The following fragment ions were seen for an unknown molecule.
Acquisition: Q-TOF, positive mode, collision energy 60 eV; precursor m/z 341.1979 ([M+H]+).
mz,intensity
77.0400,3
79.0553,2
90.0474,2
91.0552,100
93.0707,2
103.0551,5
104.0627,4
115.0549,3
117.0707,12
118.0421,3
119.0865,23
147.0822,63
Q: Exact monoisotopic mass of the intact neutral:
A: 340.1899
Q: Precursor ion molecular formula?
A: C19H25N4O2+
Q: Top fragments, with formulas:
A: 147.0822 C10H11O+; 119.0865 C9H11+; 117.0707 C9H9+; 103.0551 C8H7+; 91.0552 C7H7+
Q: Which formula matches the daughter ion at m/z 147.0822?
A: C10H11O+
Q: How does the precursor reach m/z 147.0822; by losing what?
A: C9H14N4O
Q: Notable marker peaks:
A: 91.0552 = benzyl/tropylium, 77.0400 = phenyl
Q: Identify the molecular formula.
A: C19H24N4O2
Q: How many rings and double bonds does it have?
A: 10
Q: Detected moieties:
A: amide, benzene ring, piperidine, pyrazole
Q: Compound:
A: 3-[1-(4-propylbenzoyl)piperidin-3-yl]-1H-pyrazole-5-carboxamide
Q: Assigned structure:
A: CCCc1ccc(C(=O)N2CCCC(c3cc(C(N)=O)[nH]n3)C2)cc1
